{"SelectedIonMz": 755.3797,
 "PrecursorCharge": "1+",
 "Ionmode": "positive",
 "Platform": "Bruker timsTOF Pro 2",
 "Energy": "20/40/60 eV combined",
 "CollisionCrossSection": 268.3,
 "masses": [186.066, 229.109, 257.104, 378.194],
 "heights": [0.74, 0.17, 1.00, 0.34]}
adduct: [2M+H]+
formula: C21H23N5O2
groups: amide; benzene ring
smiles: Cc1cccc(NC(=O)CN(C)C(=O)c2ccc(Cn3cncn3)cc2)c1C
